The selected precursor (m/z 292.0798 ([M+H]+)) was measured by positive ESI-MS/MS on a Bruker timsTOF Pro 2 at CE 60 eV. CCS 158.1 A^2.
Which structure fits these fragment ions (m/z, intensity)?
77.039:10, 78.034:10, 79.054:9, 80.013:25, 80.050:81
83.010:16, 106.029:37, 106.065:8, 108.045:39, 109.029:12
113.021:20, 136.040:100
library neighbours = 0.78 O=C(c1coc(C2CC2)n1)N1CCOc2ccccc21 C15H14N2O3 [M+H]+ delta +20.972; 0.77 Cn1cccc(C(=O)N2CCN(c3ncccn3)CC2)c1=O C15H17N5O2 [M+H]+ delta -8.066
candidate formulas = C12H12F3NO4 (+2.3 ppm), C10H9N7O4 (+3.2 ppm), C7H13ClF3N5O2 (+5.3 ppm), C12H13ClF3N3 (-8.5 ppm); 43 CHNOPSFCl formulas within 10 ppm
formula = C12H12F3NO4
fragments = 108.045 C6H6NO+; 106.029 C6H4NO+; 80.050 C5H6N+
groups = amide, benzene ring, trifluoromethyl
smiles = O=C(CCOCC(F)(F)F)Nc1ccc2c(c1)OCO2
